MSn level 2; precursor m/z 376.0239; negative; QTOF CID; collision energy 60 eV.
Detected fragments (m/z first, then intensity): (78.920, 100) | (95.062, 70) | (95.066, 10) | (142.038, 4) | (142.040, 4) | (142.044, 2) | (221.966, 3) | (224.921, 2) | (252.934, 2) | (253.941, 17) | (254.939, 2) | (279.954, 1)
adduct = [M-H]-
formula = C15H16BrN5S
precursor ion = C15H15BrN5S-
diagnostic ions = 78.920 = bromide
smiles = Cc1cc(C)n(CCSc2nnc(-c3ccccc3Br)[nH]2)n1
